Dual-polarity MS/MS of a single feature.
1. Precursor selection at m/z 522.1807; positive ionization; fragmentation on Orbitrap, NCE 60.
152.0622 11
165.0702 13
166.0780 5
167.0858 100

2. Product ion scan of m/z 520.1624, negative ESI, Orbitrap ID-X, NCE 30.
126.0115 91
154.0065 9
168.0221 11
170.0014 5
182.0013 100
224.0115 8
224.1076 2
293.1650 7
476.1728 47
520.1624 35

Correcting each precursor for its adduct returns 521.1734 from 522.1807 as [M+H]+, 521.1697 from 520.1624 as [M-H]-.
Q: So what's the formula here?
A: C28H28ClN3O5
Q: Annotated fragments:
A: from the [M-H]- precursor, 476.1728 C27H27ClN3O3-; 182.0013 C8H5ClNO2-; 168.0221 C8H7ClNO-; 154.0065 C7H5ClNO-; 126.0115 C6H5ClN-
Q: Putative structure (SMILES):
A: O=C(COCC(=O)N1CCN(C(c2ccccc2)c2ccccc2)CC1)Nc1ccc(Cl)cc1C(=O)O
